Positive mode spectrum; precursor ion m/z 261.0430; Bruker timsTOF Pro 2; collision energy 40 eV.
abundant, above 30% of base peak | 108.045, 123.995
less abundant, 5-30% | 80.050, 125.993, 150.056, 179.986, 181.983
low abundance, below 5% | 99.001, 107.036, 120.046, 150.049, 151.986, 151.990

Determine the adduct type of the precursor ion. [M+H-NH3]+
Neutral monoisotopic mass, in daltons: 277.0618
Formulas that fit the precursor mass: C13H12ClN3O2 (+1.7 ppm), C8H18ClFNO4P (-8.4 ppm), C9H18Cl2FNO3 (-9.0 ppm); 39 CHNOPSFCl formulas within 10 ppm
Give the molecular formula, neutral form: C13H12ClN3O2
Structure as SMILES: Cn1cccc1C(=O)Nc1ccc(Cl)c(C(N)=O)c1
